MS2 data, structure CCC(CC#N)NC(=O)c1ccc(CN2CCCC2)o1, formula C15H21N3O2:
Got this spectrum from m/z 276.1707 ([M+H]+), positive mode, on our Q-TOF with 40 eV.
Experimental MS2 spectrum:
mz,intensity
108.021,999
136.076,740
81.034,469
124.040,460
164.071,390
96.045,233
79.019,188
109.066,186
